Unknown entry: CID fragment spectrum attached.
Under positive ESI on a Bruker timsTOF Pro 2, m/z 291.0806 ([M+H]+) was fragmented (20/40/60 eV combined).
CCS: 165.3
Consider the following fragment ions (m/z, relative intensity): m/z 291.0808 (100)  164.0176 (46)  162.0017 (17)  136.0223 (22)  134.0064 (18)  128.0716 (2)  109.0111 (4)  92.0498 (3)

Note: [M+H]+ assumed; M = 291.0806 - 1.0073 = 290.0733 Da.
At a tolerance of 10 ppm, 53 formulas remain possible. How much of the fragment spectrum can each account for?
C6H16ClFN6O2S +1.8 ppm, 94%
C14H14N2O3S +2.8 ppm, 100%
C8H15N6O2PS +6.4 ppm, 100%
Tied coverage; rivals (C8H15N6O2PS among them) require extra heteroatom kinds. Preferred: C14H14N2O3S, +2.8 ppm, RDBE 9.
Top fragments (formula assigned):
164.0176 C8H6NOS+, loss of C6H9NO2
162.0017 C8H4NOS+, loss of C6H11NO2
136.0223 C7H6NS+, loss of C7H9NO3
134.0064 C7H4NS+, loss of C7H11NO3
Fragmentation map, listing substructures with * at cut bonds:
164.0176 *C(=O)c1cnc2ccsc2c1
162.0017 *C(=O)c1cnc2ccsc2c1
136.0223 *c1cnc2ccsc2c1
134.0064 *c1cnc2ccsc2c1
Candidate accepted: C1CC(C(=O)O)CN(C(=O)c2cnc3ccsc3c2)C1, C14H14N2O3S.
Configuration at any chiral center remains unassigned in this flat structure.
